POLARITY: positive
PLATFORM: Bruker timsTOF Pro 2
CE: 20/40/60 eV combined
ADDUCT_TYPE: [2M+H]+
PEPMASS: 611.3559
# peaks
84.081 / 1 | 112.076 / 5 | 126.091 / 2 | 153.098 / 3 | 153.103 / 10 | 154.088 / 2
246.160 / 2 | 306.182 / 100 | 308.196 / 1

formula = C16H23N3O3
smiles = CCCn1cc(NC(=O)C2CCCN(C(C)=O)C2)ccc1=O
